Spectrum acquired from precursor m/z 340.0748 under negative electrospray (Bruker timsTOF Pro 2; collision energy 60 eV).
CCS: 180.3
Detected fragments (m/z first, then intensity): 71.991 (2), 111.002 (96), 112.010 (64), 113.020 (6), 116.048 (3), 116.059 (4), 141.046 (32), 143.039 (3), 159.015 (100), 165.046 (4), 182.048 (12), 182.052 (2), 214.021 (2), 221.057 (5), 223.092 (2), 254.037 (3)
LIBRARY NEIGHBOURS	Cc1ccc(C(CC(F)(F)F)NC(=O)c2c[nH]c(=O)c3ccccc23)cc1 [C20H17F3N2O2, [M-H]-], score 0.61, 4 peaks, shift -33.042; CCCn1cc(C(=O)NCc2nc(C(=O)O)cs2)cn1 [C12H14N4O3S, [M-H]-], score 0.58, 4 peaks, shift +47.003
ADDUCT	[M-H]-
NEUTRAL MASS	341.0834
FORMULA	C17H15N3O3S
NAME	2-({[1-(prop-2-en-1-yl)-1H-indol-3-yl]formamido}methyl)-1,3-thiazole-4-carboxylic acid
SMILES	C=CCn1cc(C(=O)NCc2nc(C(=O)O)cs2)c2ccccc21
